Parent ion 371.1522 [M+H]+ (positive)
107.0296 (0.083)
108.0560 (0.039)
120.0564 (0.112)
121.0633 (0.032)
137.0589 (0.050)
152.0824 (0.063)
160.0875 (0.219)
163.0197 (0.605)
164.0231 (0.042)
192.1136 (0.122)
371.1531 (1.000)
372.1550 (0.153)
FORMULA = C19H19FN4O3
SMILES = COC1CC(CNC(=O)c2coc3cc(F)ccc23)N(c2ccncn2)C1
INSTRUMENT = Bruker timsTOF Pro 2
COLLISION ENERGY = 20/40/60 eV combined
CCS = 191.4
